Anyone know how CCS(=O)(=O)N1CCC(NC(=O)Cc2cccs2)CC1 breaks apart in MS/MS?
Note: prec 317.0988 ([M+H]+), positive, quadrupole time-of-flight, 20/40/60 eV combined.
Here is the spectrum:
strong (>30%): 84.081 97.011 176.075 193.101 317.099
medium (5-30%): 99.007 122.028 125.006
weak (<5%): 82.065 142.033 178.072 195.098
Ion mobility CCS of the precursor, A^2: 167.3
